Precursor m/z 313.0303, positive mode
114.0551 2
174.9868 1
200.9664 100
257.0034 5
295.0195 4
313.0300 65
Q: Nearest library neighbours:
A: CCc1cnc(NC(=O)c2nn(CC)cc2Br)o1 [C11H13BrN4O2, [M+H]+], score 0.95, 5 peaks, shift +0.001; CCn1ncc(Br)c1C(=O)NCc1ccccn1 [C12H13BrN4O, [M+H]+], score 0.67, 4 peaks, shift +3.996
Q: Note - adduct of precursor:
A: [M+H]+
Q: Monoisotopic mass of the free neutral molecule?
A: 312.0222
Q: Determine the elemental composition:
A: C11H13BrN4O2
Q: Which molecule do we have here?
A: 4-bromo-N-(5-ethyl-1,3-oxazol-2-yl)-1,5-dimethyl-1H-pyrazole-3-carboxamide
Q: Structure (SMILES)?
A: CCc1cnc(NC(=O)c2nn(C)c(C)c2Br)o1
Q: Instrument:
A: Bruker timsTOF Pro 2
Q: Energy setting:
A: 20 eV
